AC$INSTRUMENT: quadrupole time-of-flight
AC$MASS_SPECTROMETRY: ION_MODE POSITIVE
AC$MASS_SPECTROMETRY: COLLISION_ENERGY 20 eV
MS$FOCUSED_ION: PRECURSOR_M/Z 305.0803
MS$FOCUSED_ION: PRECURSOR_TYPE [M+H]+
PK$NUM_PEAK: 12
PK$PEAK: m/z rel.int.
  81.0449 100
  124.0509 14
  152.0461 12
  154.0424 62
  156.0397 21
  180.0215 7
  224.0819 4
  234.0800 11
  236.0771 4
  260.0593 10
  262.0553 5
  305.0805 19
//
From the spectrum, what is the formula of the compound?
C14H13ClN4O2
2D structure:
O=C(NCc1cc[nH]n1)C(=O)N1CCc2c(Cl)cccc21
